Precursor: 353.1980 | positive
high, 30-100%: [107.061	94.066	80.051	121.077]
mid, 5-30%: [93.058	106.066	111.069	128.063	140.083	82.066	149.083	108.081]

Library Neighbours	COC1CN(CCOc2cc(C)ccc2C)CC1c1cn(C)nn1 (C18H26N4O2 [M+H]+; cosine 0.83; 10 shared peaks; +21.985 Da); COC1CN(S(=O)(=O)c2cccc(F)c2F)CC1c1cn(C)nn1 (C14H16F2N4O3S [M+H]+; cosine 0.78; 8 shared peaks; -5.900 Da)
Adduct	[M+H]+
Candidate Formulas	C20H24N4O2 (+2.3 ppm), C12H28N6O4S (+4.1 ppm), C15H22F2N8 (-8.0 ppm), C13H29N4O5P (+9.0 ppm); 40 CHNOPSFCl formulas within 10 ppm
Formula	C20H24N4O2
Precursor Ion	C20H25N4O2+
Smiles	COC1CN(CCOc2cccc3ccccc23)CC1c1cn(C)nn1
Instrument	Bruker timsTOF Pro 2
Collision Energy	60 eV
Ccs	184.0
